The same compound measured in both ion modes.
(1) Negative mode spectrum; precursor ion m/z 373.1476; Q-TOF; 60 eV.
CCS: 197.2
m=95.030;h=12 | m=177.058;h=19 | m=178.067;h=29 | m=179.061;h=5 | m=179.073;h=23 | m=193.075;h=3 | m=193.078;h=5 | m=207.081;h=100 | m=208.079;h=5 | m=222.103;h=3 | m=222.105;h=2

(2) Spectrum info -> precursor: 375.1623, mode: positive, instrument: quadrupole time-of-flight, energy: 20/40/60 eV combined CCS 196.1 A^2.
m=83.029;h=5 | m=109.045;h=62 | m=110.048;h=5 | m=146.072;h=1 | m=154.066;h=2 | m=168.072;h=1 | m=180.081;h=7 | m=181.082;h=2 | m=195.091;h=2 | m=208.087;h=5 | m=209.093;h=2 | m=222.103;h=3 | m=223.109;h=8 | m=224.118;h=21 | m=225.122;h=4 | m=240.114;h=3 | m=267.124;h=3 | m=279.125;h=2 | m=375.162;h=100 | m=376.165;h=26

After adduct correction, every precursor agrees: 374.1549 from 373.1476 as [M-H]-; 374.1550 from 375.1623 as [M+H]+.
Formula	C22H19FN4O
Fragments	from the [M-H]- precursor, 95.030 C6H4F-
Smiles	Cc1nn(C)c2nc(-c3ccccc3)cc(C(=O)NCc3ccc(F)cc3)c12
Name	N-[(4-fluorophenyl)methyl]-1,3-dimethyl-6-phenyl-1H-pyrazolo[3,4-b]pyridine-4-carboxamide
